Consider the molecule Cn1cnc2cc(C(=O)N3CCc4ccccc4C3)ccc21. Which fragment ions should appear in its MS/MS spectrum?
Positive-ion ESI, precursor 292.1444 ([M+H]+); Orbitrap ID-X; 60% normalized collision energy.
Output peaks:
> 30 %:
188.082; 132.068; 133.076; 159.055; 92.049; 161.071
5–30 %:
131.060; 142.065; 159.067; 160.076; 115.054
